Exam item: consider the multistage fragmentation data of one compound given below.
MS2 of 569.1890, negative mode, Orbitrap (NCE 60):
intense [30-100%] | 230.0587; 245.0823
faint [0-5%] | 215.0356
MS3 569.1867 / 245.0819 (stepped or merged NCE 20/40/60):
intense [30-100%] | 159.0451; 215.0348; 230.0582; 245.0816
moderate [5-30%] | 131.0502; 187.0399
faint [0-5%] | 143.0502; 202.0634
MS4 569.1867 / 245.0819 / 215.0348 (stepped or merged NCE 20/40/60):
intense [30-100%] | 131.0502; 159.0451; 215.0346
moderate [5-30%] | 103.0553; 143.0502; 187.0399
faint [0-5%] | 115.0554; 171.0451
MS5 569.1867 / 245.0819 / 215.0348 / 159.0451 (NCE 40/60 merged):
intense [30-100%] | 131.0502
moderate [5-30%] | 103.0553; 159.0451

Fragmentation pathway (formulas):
C26H33O14-, minus C12H20O10 gives C14H13O4-, minus C2H6 gives C12H7O4-, minus C2O2 gives C10H7O2-
{"adduct": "[M-H]-", "formula": "C26H34O14", "np_class": "Polyketides > Naphthalenes > Naphthalenes and derivatives", "name": "Torachrysone gentiobioside", "smiles": "COc1cc(OC2OC(COC3OC(CO)C(O)C(O)C3O)C(O)C(O)C2O)c2c(O)c(C(C)=O)c(C)cc2c1", "main_genus": "Senna"}
